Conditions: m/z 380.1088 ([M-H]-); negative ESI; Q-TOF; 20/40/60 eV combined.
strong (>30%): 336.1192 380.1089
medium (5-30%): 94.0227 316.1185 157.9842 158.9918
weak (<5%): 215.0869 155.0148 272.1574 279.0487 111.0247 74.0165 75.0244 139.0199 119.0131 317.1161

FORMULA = C17H20FN3O4S
SMILES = CC(C)Cn1ncc(NS(=O)(=O)c2ccc(C(=O)O)c(F)c2)c1C1CC1
